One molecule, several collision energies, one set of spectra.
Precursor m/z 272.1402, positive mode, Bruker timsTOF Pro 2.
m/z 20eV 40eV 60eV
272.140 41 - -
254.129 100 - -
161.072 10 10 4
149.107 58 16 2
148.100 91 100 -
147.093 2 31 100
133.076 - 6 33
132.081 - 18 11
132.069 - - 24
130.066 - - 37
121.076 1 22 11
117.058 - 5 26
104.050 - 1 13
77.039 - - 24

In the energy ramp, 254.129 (C15H16N3O+) starts as the base peak and 147.093 (C9H11N2+) ends as it.
adduct	[M+H]+
fragments	254.129 C15H16N3O+; 161.072 C9H9N2O+; 149.107 C9H13N2+; 148.100 C9H12N2+; 147.093 C9H11N2+; 133.076 C8H9N2+; 132.081 C9H10N+; 132.069 C8H8N2+
formula	C15H17N3O2
smiles	Cc1cc(CC(=O)Nc2ccc3c(c2)CCCN3)no1
